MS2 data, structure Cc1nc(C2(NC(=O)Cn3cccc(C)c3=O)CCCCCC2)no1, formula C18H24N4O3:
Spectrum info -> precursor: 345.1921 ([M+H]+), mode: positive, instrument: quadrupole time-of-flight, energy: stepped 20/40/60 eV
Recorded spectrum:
mz | 92.0482 | 92.0553 | 93.0539 | 94.0651 | 95.0633 | 122.0581 | 135.0452 | 149.0729 | 150.0562 | 201.0925 | 235.1129
Relative | 13 | 5 | 14 | 8 | 4 | 28 | 3 | 4 | 100 | 2 | 4
ion | C6H6N+ | - | - | C6H8N+ | - | C7H8NO+ | C8H7O2+ | C8H9N2O+ | C8H8NO2+ | - | -
Ion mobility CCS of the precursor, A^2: 256.6
